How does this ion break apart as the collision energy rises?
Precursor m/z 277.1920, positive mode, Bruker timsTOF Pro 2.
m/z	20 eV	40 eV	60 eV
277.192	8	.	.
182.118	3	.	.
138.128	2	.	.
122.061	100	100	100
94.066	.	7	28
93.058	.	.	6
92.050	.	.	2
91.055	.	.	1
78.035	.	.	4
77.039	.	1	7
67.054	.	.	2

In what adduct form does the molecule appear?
[M+H]+
Peak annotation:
122.061 C7H8NO+, 94.066 C6H8N+
Empirical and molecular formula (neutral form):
C16H24N2O2
Write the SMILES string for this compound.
Cc1ccc(C(=O)N2CCC(C3CCCO3)CC2)n1C
